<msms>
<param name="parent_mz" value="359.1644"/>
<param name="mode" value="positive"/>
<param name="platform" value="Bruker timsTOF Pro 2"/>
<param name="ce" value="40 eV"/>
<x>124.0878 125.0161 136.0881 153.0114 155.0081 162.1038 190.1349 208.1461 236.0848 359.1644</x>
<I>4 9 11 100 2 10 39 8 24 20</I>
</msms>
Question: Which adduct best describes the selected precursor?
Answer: [M+H]+
Question: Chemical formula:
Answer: C19H23ClN4O
Question: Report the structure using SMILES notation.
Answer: CCc1cc(N2CCCC(NC(=O)c3ccc(Cl)cc3C)C2)ncn1
